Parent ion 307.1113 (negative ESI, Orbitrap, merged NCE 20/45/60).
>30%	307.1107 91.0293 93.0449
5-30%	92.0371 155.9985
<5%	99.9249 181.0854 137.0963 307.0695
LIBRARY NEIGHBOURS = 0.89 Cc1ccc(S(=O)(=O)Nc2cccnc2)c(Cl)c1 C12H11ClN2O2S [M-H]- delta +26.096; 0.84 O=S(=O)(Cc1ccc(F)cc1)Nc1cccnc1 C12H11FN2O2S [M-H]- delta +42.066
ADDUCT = [M-H]-
FORMULA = C15H20N2O3S
PRECURSOR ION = C15H19N2O3S-
FRAGMENTS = 93.0449 C5H5N2-, 92.0371 C5H4N2-, 91.0293 C5H3N2-
GROUPS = ketone, sulfonamide, pyridine
SMILES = CC1(C)C2CCC1(CS(=O)(=O)Nc1ccccn1)C(=O)C2
